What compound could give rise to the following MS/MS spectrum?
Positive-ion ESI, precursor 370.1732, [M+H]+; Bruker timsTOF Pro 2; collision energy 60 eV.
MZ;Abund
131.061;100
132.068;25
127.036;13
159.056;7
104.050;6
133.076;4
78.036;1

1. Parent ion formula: C21H22F2N3O+
2. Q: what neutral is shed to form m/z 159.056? C12H15F2N
3. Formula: C21H21F2N3O
4. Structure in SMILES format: O=C(Cc1c[nH]c2ncccc12)N(Cc1c(F)cccc1F)C1CCCC1
